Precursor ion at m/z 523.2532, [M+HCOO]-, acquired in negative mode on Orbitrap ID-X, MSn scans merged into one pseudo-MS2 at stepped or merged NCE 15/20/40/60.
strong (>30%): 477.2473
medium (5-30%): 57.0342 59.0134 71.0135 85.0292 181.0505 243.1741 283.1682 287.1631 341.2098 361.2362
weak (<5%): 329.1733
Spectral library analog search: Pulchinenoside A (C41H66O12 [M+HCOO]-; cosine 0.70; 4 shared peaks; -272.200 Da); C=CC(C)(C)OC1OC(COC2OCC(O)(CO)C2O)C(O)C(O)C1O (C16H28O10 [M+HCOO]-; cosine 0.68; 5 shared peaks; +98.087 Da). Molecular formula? C26H38O8. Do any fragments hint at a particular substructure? 59.0134 = acetate or sugar cross-ring ion. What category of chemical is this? Steroid acids. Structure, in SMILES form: C=C1CC2C(C)(CCC(=O)O)C(C(C)(C)O)CCC2(C)C2C(=O)OC(C)(C(=O)OC)C(=O)C12C.
